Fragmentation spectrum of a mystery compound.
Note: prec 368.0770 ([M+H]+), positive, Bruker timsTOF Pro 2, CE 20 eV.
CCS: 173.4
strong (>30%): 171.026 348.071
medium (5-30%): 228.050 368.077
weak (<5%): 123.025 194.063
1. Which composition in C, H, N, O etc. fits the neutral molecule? C17H15F2NO4S
2. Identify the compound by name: 4-[2-(difluoromethoxy)benzoyl]-2,3,4,5-tetrahydro-1lambda6,4-benzothiazepine-1,1-dione
3. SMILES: O=C(c1ccccc1OC(F)F)N1CCS(=O)(=O)c2ccccc2C1
